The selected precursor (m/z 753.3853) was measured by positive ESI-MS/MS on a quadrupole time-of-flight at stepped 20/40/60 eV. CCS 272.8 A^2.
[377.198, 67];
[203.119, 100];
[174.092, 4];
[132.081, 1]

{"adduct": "[2M+H]+", "neutral_mass": "376.1899", "formula": "C22H24N4O2", "precursor_ion": "C44H49N8O4+", "rdbe": "13", "smiles": "CCc1ccc(-c2noc(CN3CCc4c(cccc4NC(C)=O)C3)n2)cc1"}
